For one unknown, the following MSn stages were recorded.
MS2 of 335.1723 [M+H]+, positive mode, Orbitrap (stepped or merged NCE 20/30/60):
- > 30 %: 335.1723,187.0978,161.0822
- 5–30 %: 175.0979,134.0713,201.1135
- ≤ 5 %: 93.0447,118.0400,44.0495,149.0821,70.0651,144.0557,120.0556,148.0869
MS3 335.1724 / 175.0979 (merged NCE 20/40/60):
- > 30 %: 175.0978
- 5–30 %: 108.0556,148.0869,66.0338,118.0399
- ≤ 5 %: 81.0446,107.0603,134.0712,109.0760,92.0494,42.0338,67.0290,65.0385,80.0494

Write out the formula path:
C17H19N8+, minus C8H8N4 gives C9H11N4+
Q: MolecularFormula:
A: C17H18N8
Q: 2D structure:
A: n1cnc2cc[nH]c2c1N1CCN(c2cc(C)nc3ccnn23)CC1
